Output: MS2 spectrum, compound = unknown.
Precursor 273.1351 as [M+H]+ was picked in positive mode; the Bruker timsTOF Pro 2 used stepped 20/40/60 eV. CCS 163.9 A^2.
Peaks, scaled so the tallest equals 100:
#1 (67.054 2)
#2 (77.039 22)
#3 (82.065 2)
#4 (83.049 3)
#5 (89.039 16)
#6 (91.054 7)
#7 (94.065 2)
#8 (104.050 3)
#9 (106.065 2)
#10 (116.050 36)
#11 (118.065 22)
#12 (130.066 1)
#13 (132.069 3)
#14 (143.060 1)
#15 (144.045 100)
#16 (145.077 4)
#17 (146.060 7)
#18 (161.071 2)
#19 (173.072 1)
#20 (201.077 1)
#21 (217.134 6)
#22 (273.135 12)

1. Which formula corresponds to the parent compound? C14H16N4O2
2. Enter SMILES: O=C(NCC1CCOC1)c1cn(-c2ccccc2)nn1
